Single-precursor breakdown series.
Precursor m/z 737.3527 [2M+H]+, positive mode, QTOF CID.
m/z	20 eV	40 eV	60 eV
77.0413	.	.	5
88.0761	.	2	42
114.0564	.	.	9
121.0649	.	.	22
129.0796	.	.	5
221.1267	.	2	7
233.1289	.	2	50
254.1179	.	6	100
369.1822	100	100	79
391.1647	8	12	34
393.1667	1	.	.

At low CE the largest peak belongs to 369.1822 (C21H25N2O4+); by high CE, 254.1179 (C16H16NO2+) is largest.
Assigned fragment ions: 369.1822 C21H25N2O4+, 254.1179 C16H16NO2+, 233.1289 C13H17N2O2+, 121.0649 C8H9O+, 88.0761 C4H10NO+. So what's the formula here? C21H24N2O4. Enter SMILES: Cc1cccc(OCC(=O)Nc2ccc(CC(=O)N3CCOCC3)cc2)c1. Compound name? 2-(3-methylphenoxy)-N-{4-[2-(morpholin-4-yl)-2-oxoethyl]phenyl}acetamide.
